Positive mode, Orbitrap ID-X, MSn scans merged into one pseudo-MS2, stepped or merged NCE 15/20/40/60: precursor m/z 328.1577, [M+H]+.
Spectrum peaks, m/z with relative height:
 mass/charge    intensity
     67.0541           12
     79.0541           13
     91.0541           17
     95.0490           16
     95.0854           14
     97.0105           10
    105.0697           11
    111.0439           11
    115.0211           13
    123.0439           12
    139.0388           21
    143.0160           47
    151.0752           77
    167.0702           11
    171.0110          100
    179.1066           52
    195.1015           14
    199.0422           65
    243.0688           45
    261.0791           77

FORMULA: C16H25NO4S
NAME: N-cyclopentyl-2,5-diethoxy-4-methylbenzenesulfonamide
SMILES: CCOc1cc(S(=O)(=O)NC2CCCC2)c(OCC)cc1C
